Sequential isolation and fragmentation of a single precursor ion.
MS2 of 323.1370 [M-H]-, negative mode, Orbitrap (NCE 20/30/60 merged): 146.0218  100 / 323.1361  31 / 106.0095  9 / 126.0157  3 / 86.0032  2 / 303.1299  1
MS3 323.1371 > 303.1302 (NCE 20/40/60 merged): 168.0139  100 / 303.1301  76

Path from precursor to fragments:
C17H18F3N2O- -(FH)-> C17H17F2N2O-
FORMULA	C17H19F3N2O
SMILES	O=C(Nc1ccc(F)c(F)c1F)NC12CC3CC(CC(C3)C1)C2
